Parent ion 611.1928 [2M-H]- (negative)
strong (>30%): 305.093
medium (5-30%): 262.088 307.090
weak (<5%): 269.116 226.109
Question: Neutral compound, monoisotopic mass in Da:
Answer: 306.0996
Question: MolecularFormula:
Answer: C13H15ClN6O
Question: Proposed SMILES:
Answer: NC(=O)c1cnc(N2CCCC(c3nnc[nH]3)C2)c(Cl)c1
Question: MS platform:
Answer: Bruker timsTOF Pro 2
Question: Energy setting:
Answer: stepped 20/40/60 eV
Question: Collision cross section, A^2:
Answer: 224.8
